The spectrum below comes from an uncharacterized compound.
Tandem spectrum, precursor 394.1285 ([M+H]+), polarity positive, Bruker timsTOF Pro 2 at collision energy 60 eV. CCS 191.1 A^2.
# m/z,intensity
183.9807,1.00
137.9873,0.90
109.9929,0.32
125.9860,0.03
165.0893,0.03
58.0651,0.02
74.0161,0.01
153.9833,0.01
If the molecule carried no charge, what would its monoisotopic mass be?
393.1204
Which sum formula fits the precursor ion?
C17H21ClN5O4+
What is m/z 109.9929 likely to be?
C6H3Cl+
Assign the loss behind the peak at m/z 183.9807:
C10H18N4O
Elemental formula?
C17H20ClN5O4
Please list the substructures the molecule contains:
amide, tertiary amine, nitro, benzene ring, piperidine, aryl chloride
SMILES:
CN(C)Cc1nnc(C2CCCCN2C(=O)c2cc(Cl)cc([N+](=O)[O-])c2)o1
Best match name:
({5-[1-(3-chloro-5-nitrobenzoyl)piperidin-2-yl]-1,3,4-oxadiazol-2-yl}methyl)dimethylamine
